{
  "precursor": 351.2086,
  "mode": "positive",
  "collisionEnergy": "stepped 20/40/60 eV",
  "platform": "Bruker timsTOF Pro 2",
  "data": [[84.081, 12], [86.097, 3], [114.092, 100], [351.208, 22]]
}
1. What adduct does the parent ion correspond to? [M+H]+
2. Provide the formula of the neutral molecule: C19H27FN2O3
3. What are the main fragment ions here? 114.092 C6H12NO+, 86.097 C5H12N+, 84.081 C5H10N+
4. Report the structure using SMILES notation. N1(CC)CCOCC1C(=O)N1CCC(O)(Cc2cccc(F)c2)CC1
